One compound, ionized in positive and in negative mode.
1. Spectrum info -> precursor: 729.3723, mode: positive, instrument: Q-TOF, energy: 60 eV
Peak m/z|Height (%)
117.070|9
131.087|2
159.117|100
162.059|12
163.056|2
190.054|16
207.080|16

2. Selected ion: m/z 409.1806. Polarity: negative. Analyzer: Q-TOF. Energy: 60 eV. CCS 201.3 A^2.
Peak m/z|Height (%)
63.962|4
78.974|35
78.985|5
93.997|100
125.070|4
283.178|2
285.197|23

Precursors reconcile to 364.1825 from 729.3723 as [2M+H]+; 364.1824 from 409.1806 as [M+HCOO]-.
1. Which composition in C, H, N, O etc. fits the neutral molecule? C19H28N2O3S
2. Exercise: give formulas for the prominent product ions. from the [M+HCOO]- precursor, 285.197 C18H25N2O-, 93.997 CH4NO2S-, 78.985 CH3O2S-, 78.974 HNO2S-, 63.962 O2S-
3. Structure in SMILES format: CC1(C)CCC(NC(=O)C2CCN(S(C)(=O)=O)CC2)c2ccccc21
